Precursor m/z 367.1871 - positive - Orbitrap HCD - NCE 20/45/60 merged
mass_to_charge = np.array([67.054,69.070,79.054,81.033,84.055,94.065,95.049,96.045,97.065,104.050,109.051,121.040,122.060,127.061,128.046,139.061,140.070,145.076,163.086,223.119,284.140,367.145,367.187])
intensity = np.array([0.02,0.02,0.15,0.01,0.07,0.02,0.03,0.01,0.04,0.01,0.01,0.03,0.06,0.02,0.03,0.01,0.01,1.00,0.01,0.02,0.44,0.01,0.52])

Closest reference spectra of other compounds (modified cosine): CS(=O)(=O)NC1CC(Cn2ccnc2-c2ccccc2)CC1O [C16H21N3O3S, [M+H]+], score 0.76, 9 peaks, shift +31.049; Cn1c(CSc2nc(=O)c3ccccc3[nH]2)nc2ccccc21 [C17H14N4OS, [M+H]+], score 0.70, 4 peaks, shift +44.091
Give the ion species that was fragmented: [M+H]+
Formula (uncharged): C19H22N6O2
Label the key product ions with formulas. 284.140 C16H18N3O2+; 145.076 C9H9N2+; 122.060 C7H8NO+; 97.065 C6H9O+; 84.055 C3H6N3+; 79.054 C6H7+
Note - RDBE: 12
Substructure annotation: amide, alcohol, benzene ring, imidazole
Inferred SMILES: c1cn(CC2CC(O)C(NC(=O)c3ncnn3C)C2)c(-c2ccccc2)n1
